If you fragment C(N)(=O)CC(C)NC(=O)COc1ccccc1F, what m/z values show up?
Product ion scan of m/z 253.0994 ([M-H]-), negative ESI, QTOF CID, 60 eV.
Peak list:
74.0244 26 <C2H4NO2->
74.0271 26
90.0352 202
91.0184 379 <C6H3O->
110.0410 292
111.0247 1000 <C6H4FO->
118.0297 95 <C7H4NO->
120.0444 28 <C7H6NO->
